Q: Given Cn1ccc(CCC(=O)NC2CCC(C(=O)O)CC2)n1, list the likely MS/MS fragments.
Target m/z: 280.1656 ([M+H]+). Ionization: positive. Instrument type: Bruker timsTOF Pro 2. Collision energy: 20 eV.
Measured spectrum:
mz,intensity
95.0611,66
109.0768,48
136.0873,57
137.0715,999
280.1663,243
